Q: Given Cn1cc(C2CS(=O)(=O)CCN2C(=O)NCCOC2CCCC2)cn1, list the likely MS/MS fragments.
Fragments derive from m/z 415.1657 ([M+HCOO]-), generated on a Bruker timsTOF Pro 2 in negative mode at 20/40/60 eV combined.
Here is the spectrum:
	214.066:100 C8H12N3O2S-
	369.160:25 C16H25N4O4S-
	122.072:11 C6H8N3-
	277.167:8 C14H21N4O2-
	63.962:5 O2S-
	81.046:4 C4H5N2-
	95.061:4 C5H7N2-
CCS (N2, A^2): 199.2
